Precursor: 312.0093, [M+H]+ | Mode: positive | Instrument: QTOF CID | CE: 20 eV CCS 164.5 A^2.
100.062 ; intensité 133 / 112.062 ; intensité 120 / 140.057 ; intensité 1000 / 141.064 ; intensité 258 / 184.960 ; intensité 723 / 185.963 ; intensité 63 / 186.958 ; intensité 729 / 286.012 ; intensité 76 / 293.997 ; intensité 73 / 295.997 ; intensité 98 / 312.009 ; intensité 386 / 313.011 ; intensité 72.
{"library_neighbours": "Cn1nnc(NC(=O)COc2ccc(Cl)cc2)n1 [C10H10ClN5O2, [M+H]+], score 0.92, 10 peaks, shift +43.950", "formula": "C10H10BrN5O2", "fragments": "293.997 C10H9BrN5O+; 184.960 C7H6BrO+; 140.057 C4H6N5O+; 112.062 C3H6N5+; 100.062 C2H6N5+", "smiles": "Brc1ccc(OCC(=O)Nc2nnn(C)n2)cc1"}
